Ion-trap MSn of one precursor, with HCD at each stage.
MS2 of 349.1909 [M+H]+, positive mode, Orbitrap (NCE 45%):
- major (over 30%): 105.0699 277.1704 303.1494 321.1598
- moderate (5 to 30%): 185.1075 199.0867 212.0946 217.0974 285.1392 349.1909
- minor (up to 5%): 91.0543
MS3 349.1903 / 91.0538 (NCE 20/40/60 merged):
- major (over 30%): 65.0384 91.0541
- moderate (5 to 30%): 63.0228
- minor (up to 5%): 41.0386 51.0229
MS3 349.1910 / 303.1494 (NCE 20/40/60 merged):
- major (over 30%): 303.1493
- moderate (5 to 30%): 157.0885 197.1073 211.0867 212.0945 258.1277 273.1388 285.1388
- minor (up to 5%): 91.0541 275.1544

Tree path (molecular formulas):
C22H25N2O2+, minus C15H18N2O2 gives C7H7+
C22H25N2O2+, minus C2H6O gives C20H19N2O+
Formula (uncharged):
C22H24N2O2
SMILES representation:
CCOC(=O)c1cnc2c(C)cc(C)cc2c1NCCc1ccccc1
